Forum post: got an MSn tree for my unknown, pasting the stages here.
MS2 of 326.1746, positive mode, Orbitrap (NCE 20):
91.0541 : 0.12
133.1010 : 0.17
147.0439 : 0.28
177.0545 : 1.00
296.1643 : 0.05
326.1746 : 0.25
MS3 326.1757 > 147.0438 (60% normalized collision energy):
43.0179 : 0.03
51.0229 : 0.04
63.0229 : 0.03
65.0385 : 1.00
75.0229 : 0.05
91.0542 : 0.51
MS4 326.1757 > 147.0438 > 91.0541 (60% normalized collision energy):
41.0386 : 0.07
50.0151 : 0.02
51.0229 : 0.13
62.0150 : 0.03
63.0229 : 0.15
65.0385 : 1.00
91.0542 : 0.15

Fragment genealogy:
C20H24NO3+ -(C11H17NO)-> C9H7O2+ -(C2O2)-> C7H7+
1. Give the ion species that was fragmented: [M+H]+
2. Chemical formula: C20H23NO3
3. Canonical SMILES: CCc1ccc(CCNC(=O)c2ccc(C3(O)COC3)cc2)cc1
